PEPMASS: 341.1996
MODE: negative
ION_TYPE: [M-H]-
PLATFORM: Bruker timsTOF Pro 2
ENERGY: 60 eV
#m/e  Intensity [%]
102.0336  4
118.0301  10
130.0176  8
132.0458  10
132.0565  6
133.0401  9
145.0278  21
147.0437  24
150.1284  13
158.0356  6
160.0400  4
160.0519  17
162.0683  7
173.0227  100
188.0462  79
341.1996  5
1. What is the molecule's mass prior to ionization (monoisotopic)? 342.2056
2. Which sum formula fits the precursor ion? C19H25N4O2-
3. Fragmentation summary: 188.0462 C9H6N3O2-; 173.0227 C8H3N3O2-; 160.0519 C8H6N3O-; 150.1284 C10H16N-; 132.0458 C8H6NO-
4. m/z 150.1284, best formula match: C10H16N-
5. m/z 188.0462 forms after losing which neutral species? C10H19N
6. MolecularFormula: C19H26N4O2
7. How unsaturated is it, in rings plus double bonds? 9
8. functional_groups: urea; piperidine; furan; pyrazole
9. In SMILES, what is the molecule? Cn1nc(-c2ccco2)cc1NC(=O)N1CCCC2(CCCCC2)C1
